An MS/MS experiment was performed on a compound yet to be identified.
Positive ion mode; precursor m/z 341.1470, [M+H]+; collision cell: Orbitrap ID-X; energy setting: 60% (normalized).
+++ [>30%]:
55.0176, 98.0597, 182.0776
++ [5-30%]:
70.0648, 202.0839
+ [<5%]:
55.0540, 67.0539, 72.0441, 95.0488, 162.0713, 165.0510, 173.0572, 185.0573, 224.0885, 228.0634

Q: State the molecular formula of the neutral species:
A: C17H19F3N2O2
Q: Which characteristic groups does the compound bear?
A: amide, lactam, benzene ring, trifluoromethyl
Q: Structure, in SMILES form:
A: O=C1CCCC(CC(=O)N2CCc3cccc(C(F)(F)F)c3C2)N1
